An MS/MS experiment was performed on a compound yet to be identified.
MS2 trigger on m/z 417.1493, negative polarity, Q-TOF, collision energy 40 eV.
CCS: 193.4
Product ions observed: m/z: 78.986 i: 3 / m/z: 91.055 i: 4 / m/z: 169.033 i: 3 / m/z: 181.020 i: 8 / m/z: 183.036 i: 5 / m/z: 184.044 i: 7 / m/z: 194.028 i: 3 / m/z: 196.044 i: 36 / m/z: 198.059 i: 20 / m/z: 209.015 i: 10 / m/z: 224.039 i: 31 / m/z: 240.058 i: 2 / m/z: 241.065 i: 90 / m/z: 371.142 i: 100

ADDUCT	[M+HCOO]-
FORMULA	C20H24N2O3S
SMILES	c1cc(C)c(NCC(=O)NC2CCCc3ccccc32)cc1S(C)(=O)=O
